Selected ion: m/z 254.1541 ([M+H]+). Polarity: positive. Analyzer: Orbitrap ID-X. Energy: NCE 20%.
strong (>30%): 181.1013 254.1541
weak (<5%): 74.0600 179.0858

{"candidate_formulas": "C9H21ClFN5 (-0.5 ppm), C17H19NO (+0.6 ppm), C7H17F2N7O (+2.2 ppm), C9H23N3O3S (+3.2 ppm), C14H20FNO2 (-3.9 ppm)", "formula": "C17H19NO", "precursor_ion": "C17H20NO+", "fragments": "181.1013 C14H13+, 179.0858 C14H11+", "smiles": "CN1CCOC(c2ccccc2)c2ccccc2C1", "name": "Nefopam"}
